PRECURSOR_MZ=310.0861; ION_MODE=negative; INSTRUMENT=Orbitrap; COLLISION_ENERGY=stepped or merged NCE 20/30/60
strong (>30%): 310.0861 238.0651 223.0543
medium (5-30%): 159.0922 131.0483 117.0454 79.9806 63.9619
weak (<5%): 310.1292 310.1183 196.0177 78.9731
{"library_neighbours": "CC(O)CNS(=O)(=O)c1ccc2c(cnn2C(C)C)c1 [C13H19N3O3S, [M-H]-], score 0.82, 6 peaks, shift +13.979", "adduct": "[M-H]-", "neutral_mass": "311.0940", "formula": "C13H17N3O4S", "fragments": "238.0651 C10H12N3O2S-; 223.0543 C10H11N2O2S-; 196.0177 C7H6N3O2S-; 159.0922 C10H11N2-; 117.0454 C7H5N2-; 79.9806 H2NO2S-; 63.9619 O2S-", "smiles": "CC(NS(=O)(=O)c1ccc2c(cnn2C(C)C)c1)C(=O)O"}
